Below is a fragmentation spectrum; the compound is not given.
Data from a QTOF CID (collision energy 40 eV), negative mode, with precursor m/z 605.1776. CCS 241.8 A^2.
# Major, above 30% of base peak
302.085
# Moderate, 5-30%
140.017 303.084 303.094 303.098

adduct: [2M-H]-
neutral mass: 303.0929
precursor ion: C32H33N2O6S2-
fragments: 302.085 C16H16NO3S-, 140.017 C6H6NOS-
formula: C16H17NO3S
rdbe: 9
groups: carboxylic acid, amide, benzene ring, thiophene
smiles: Cc1ccc(C(=O)NCC(Cc2ccccc2)C(=O)O)s1
